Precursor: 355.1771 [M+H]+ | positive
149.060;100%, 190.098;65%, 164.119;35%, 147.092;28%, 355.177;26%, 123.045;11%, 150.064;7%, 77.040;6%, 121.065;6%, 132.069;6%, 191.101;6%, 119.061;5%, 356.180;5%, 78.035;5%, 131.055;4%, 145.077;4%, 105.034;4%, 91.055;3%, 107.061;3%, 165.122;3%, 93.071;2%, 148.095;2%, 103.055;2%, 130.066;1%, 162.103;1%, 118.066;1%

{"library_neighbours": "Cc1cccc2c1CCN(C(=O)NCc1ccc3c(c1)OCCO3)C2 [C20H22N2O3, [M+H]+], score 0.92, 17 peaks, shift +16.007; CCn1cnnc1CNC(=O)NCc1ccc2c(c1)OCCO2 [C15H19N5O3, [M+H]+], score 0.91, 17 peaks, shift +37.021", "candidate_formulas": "C19H22N4O3 (+1.8 ppm), C16H26ClF3N2O (+3.5 ppm), C14H22F4N4O2 (+5.5 ppm); 53 CHNOPSFCl formulas within 10 ppm", "formula": "C19H22N4O3", "precursor_ion": "C19H23N4O3+", "smiles": "O=C(NCc1ccc2c(c1)OCCO2)NC1CCN(c2ccccn2)C1", "instrument": "Bruker timsTOF Pro 2", "collision_energy": "stepped 20/40/60 eV", "ccs": "180.6"}
